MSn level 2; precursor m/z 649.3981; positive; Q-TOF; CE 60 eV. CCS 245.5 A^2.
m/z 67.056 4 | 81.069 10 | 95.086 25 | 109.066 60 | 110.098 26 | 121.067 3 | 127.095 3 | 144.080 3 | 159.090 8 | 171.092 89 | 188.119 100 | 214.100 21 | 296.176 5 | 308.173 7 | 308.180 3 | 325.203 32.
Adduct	[2M+H]+
Formula	C19H24N4O
Fragments	325.203 C19H25N4O+; 188.119 C11H14N3+; 171.092 C11H11N2+; 110.098 C7H12N+; 109.066 C7H9O+
Rdbe	10
Smiles	O=C(NCCc1ccnn1-c1ccccc1)C1NCC12CCCC2
